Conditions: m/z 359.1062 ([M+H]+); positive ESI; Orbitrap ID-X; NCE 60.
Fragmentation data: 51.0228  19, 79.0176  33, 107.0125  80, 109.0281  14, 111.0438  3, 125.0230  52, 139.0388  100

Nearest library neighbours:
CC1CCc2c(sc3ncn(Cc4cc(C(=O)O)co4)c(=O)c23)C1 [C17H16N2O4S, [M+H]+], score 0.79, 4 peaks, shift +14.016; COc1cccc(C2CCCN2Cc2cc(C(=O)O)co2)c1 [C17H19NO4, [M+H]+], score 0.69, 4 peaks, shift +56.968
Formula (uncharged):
C18H18N2O4S
Which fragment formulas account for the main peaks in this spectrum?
139.0388 C7H7O3+; 125.0230 C6H5O3+; 107.0125 C6H3O2+; 79.0176 C5H3O+; 51.0228 C4H3+
Which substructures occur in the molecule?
ester, methoxy, furan, thiophene, pyrimidine
Best-matching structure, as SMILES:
COC(=O)c1coc(Cn2cnc3sc4c(c3c2=O)CCC(C)C4)c1
